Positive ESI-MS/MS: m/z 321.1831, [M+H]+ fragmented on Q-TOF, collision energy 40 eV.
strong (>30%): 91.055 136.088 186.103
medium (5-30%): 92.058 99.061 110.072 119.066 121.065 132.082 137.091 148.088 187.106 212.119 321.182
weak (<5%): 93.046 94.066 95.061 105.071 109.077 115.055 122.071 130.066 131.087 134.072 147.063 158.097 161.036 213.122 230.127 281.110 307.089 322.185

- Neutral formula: C18H20N6
- Functional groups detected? aniline nitrogen; benzene ring; pyrimidine
- Enter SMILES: Cc1ccnc(N2CCn3c(CCc4ccccc4)nnc3C2)n1
- Name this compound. 4-methyl-2-[3-(2-phenylethyl)-5H,6H,7H,8H-[1,2,4]triazolo[4,3-a]pyrazin-7-yl]pyrimidine
